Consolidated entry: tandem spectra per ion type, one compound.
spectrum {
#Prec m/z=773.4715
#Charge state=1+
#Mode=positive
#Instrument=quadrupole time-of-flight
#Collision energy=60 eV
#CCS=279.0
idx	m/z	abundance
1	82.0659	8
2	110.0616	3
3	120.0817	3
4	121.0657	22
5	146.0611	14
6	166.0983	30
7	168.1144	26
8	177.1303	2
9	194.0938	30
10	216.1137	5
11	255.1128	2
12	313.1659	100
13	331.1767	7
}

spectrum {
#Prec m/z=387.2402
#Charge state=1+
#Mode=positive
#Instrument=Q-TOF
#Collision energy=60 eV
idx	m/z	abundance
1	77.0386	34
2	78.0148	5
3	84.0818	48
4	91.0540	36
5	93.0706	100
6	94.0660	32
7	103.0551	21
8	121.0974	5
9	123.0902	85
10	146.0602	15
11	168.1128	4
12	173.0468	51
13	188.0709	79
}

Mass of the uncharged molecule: 386.2321 from 773.4715 as [2M+H]+; 386.2329 from 387.2402 as [M+H]+.
FORMULA: C21H30N4O3
FRAGMENTS: from the [M+H]+ precursor, 188.0709 C11H10NO2+; 173.0468 C8H5N4O+; 123.0902 C7H11N2+; 93.0706 C7H9+; 84.0818 C5H10N+
SMILES: Cc1noc(C2CCN(C(=O)NCc3cccc(COC(C)(C)C)c3)CC2)n1
